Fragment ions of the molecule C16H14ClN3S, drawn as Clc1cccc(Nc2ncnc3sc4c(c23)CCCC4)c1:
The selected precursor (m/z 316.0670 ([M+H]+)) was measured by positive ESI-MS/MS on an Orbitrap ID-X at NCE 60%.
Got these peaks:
s, over 30%: 97.0105 164.0527 189.0479 261.0246 288.0358 316.0666. m, 5 to 30%: 252.0587 280.0900.
